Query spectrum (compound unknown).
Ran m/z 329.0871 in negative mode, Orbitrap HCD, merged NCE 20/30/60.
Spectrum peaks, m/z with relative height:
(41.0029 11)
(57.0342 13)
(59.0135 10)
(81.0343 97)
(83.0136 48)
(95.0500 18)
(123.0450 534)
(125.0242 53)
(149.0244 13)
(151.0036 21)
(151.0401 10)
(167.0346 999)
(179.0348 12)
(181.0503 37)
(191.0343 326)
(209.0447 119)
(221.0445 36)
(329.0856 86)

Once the [M-H]- adduct is accounted for, M = 329.0871 + 1.0073 = 330.0944 Da.
Tolerance 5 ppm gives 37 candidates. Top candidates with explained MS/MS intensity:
C15H19FO5S +2.0 ppm, 100%
C14H18O9 -2.1 ppm, 100%
C13H21F3O2S2 +2.6 ppm, 100%
Candidate C14H18O9 preferred (-2.1 ppm, RDBE 6); candidates such as C15H19FO5S achieve the same coverage only with more heteroatom kinds.
Proposed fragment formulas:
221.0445 C11H9O5-, loss of C3H8O4
209.0447 C10H9O5-, loss of C4H8O4
191.0343 C10H7O4-, loss of C4H10O5
181.0503 C9H9O4-, loss of C5H8O5
167.0346 C8H7O4-, loss of an anhydrohexose (C6H10O5)
125.0242 C6H5O3-, loss of C8H12O6
123.0450 C7H7O2-, loss of C7H10O7
83.0136 C4H3O2-, loss of C10H14O7
81.0343 C5H5O-, loss of C9H12O8
Fragment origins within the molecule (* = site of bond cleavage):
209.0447 *C(O)C(*)Oc1cc(O)c(C(C)=O)c(O)c1
181.0503 *C(*)Oc1cc(O)c(C(C)=O)c(O)c1
167.0346 *Oc1cc(O)c(C(C)=O)c(O)c1
125.0242 *Oc1cc(O)c(*)c(O)c1
NP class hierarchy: Polyketides > Phloroglucinols > Acyl phloroglucinols
Verdict: Phloracetophenone 4'-O-glucoside, formula C14H18O9, SMILES c1(C(C)=O)c(O)cc(OC2OC(CO)C(O)C(O)C2O)cc1O.
